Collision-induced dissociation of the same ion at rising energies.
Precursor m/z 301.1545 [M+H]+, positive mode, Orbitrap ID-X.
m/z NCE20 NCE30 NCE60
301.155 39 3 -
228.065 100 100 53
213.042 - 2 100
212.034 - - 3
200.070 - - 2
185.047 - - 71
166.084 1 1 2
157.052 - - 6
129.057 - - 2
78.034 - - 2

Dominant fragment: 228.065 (C13H10NO3+) at low energy, 213.042 (C12H7NO3+) at high energy.
Fragments: 228.065 C13H10NO3+; 213.042 C12H7NO3+; 185.047 C11H7NO2+
Formula: C17H20N2O3
Smiles: CCN(CC)C(=O)c1cccnc1Oc1ccccc1OC
